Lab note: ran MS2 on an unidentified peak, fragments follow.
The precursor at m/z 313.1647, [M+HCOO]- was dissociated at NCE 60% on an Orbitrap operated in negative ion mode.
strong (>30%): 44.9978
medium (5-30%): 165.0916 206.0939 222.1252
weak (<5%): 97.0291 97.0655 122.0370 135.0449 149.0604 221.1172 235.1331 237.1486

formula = C15H24O4
name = Ustusol a
smiles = CC1=CC(=O)C2C(C)(C)C(O)CCC2(C)C1(O)CO
main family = Trichocomaceae
